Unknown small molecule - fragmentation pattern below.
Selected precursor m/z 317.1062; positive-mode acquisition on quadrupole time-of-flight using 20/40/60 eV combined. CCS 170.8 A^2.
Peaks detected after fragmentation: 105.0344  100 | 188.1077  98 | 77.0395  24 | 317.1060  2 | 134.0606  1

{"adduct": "[M+H]+", "formula": "C17H17ClN2O2", "groups": "amide; benzene ring; pyridine; piperidine; aryl chloride", "smiles": "O=C(c1ccccc1)N1CCCC(Oc2ccc(Cl)cn2)C1"}
